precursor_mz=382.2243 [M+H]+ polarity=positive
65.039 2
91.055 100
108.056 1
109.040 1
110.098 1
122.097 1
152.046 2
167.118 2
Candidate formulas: C12H29FN9O2P (+1.1 ppm), C21H27N5O2 (+1.4 ppm), C19H32N3O3P (-2.9 ppm), C16H33FN3O4P (-5.9 ppm), C18H31N5O2S (-7.4 ppm); 35 CHNOPSFCl formulas within 10 ppm
Best-fit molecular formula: C21H27N5O2
Determine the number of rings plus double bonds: 11
2D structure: C1CC2(CCN1Cc1ccccc1)CCN(C(=O)Nc1ccnc(OC)n1)C2
Give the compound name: 8-benzyl-N-(2-methoxypyrimidin-4-yl)-2,8-diazaspiro[4.5]decane-2-carboxamide
Instrument: Bruker timsTOF Pro 2
Energy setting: 60 eV
CCS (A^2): 198.1
